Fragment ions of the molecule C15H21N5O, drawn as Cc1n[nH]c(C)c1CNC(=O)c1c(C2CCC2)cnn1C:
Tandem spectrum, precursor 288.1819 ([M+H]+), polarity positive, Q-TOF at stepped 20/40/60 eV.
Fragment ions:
strong (>30%): 109.077 [C6H9N2+] 288.182 [C15H22N5O+]
medium (5-30%): 97.077 [C5H9N2+] 135.056 [C7H7N2O+] 152.083 [C7H10N3O+] 180.114 [C9H14N3O+]
weak (<5%): 163.087 [C9H11N2O+] 192.114 [C10H14N3O+]
Ion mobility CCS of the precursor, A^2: 177.3
